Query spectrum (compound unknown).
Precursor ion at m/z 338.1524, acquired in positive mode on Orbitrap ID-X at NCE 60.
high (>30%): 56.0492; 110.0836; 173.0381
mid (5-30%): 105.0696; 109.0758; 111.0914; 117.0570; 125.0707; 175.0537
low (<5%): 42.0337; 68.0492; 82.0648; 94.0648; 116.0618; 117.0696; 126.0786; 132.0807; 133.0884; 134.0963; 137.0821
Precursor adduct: [M+H]+
Formula: C16H23N3O3S
Predicted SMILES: COC(CNS(=O)(=O)c1c(C)nn(C)c1C)c1ccccc1C
